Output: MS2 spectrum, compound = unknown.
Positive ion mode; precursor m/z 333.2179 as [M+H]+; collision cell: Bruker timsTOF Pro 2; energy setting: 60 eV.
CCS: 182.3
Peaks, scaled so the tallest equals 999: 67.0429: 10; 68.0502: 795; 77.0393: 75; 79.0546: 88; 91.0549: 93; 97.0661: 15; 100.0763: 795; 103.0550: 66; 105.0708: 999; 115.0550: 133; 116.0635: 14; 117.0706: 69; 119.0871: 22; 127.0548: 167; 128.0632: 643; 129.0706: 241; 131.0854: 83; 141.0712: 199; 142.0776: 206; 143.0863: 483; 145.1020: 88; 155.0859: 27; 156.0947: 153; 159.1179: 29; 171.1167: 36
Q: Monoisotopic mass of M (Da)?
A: 332.2100
Q: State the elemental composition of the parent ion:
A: C19H29N2O3+
Q: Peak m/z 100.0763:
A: C5H10NO+
Q: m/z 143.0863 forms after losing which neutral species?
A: C8H18N2O3
Q: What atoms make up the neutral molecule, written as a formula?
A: C19H28N2O3
Q: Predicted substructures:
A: amide; methoxy; secondary amine; benzene ring; pyrrolidine
Q: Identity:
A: (2R,4S)-4-methoxy-N-{[4-(2-methylphenyl)oxan-4-yl]methyl}pyrrolidine-2-carboxamide
Q: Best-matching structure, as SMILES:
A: COC1CNC(C(=O)NCC2(c3ccccc3C)CCOCC2)C1
